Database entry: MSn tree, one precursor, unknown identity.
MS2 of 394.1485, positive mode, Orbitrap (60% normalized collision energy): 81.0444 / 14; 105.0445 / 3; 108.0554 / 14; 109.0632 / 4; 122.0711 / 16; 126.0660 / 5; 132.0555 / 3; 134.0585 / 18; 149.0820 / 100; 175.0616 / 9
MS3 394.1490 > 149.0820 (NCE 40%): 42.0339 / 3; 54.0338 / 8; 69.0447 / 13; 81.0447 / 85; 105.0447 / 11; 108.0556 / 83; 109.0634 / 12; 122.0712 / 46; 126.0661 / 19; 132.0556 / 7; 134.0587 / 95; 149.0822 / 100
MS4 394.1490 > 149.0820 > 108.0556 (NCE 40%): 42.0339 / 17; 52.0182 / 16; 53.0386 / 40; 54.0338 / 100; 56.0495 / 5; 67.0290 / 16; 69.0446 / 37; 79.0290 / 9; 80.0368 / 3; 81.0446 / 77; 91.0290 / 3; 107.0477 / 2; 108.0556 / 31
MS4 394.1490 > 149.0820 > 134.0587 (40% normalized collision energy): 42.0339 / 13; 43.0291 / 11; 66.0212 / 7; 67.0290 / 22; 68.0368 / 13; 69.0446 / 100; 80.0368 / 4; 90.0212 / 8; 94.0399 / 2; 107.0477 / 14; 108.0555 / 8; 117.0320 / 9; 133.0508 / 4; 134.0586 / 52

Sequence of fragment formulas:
C18H19F3N5O2+ -(C11H10F3NO2)-> C7H9N4+ -(C2H3N)-> C5H6N3+
C18H19F3N5O2+ -(C11H10F3NO2)-> C7H9N4+ -(CH3)-> C6H6N4+
1. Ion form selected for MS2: [M+H]+
2. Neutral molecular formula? C18H18F3N5O2
3. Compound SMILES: Cc1cc2nccc(NC(=O)NCc3ccc(COCC(F)(F)F)cc3)n2n1
